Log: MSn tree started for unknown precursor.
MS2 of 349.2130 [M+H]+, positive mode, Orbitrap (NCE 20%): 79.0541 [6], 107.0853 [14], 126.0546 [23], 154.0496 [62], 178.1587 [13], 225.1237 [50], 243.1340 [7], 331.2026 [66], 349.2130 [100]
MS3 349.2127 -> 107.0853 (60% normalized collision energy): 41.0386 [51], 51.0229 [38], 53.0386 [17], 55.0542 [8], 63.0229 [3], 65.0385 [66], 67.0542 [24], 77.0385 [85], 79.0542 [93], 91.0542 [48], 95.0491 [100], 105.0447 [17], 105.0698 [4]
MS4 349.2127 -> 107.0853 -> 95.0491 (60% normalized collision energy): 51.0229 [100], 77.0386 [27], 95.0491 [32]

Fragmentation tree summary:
C19H29N2O4+ -(C11H18N2O4)-> C8H11+
{"formula": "C19H28N2O4", "smiles": "Cc1cc(COCC(=O)N2CC(C)(C)OC3(CC4CCC3C4)C2)no1"}
